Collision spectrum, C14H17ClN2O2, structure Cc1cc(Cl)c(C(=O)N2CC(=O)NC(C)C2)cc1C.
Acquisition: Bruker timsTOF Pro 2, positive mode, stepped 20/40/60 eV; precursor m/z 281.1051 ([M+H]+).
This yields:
m/z 77.0391 I 0.17 = C6H5+
m/z 103.0551 I 0.25 = C8H7+
m/z 139.0319 I 0.21 = C8H8Cl+
m/z 167.0268 I 1.00 = C9H8ClO+
m/z 224.0844 I 0.21 = C12H15ClNO+
m/z 253.1110 I 0.04 = C13H18ClN2O+
m/z 281.1058 I 0.10 = C14H18ClN2O2+
CCS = 164.3
